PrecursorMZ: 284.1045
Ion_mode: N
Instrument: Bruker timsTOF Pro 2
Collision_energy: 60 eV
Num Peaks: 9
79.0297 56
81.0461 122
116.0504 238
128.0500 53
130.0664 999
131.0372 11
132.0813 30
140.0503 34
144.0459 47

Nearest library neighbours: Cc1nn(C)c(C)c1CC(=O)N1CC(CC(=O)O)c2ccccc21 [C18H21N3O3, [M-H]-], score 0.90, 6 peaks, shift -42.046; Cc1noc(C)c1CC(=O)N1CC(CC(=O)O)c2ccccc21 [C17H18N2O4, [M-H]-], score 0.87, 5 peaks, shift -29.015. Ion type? [M-H]-. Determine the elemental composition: C15H15N3O3. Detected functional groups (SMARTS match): carboxylic acid; amide; benzene ring; pyrazole. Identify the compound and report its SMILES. Cc1c[nH]nc1C(=O)N1CC(CC(=O)O)c2ccccc21.
